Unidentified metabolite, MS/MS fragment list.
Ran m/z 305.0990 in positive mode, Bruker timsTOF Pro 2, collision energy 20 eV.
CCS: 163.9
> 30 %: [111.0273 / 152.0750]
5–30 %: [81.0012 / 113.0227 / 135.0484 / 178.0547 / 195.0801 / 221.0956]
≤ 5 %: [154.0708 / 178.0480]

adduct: [M+H]+
formula: C12H20N2O3S2
smiles: s1cccc1C(C)NC(=O)NC(C)CCS(C)(=O)=O
